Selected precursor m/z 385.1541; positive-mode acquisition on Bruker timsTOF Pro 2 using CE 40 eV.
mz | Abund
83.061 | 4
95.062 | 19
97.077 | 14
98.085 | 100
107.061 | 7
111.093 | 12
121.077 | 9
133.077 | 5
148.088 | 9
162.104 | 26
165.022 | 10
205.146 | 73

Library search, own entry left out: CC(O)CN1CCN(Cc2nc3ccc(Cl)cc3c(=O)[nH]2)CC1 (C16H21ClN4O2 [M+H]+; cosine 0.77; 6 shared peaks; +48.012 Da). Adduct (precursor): [M+H]+. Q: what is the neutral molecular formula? C19H21ClN6O. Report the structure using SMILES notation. Nc1cc(CN2CCN(Cc3nc(-c4ccc(Cl)cc4)no3)CC2)ccn1.
